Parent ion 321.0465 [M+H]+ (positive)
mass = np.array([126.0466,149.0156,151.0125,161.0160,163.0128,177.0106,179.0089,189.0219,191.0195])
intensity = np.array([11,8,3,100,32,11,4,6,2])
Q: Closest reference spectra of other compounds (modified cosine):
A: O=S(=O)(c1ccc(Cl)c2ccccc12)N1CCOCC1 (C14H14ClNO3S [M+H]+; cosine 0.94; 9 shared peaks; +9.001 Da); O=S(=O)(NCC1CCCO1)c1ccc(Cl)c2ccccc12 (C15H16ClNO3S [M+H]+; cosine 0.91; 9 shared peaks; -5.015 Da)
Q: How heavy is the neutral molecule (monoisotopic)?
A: 320.0386
Q: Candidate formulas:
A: C15H13ClN2O2S (+1.9 ppm), C12H11ClF6O (-3.2 ppm), C11H19Cl2FO3S (-7.4 ppm), C10H5FN8O4 (-8.0 ppm), C11H9N6O4P (-9.6 ppm); 94 CHNOPSFCl formulas within 10 ppm
Q: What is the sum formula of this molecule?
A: C15H13ClN2O2S
Q: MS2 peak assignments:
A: 161.0160 C10H6Cl+, 126.0466 C10H6+
Q: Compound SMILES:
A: c1ccc2c(S(=O)(=O)n3nc(C)cc3C)ccc(Cl)c2c1
Q: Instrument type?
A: Bruker timsTOF Pro 2
Q: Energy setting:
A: 40 eV
Q: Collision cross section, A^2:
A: 164.3
